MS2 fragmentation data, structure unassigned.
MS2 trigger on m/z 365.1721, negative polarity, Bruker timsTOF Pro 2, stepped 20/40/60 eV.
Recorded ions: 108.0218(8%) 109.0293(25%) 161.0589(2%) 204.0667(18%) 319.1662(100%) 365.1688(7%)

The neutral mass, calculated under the [M+HCOO]- assumption, is 365.1721 - 44.9982 = 320.1739 Da.
How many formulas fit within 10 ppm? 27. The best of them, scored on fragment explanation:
C17H24N2O4 +0.9 ppm, 99%
C18H20N6 -3.3 ppm, 88%
C20H23F3 -4.0 ppm, 88%
C15H21FN6O -6.8 ppm, 100%
Fragment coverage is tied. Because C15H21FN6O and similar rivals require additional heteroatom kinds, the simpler C17H24N2O4 is chosen (+0.9 ppm; RDBE 7).
Key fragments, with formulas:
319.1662 C17H23N2O4-, loss of formic acid from the adduct (CH2O2)
204.0667 C11H10NO3-, loss of C7H15NO3
109.0293 C6H5O2-, loss of C12H20N2O4
108.0218 C6H4O2-, loss of C12H21N2O4
Conclusion: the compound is CC1(O)CCCN(C(=O)NCCC2COc3ccccc3O2)C1, formula C17H24N2O4.
Any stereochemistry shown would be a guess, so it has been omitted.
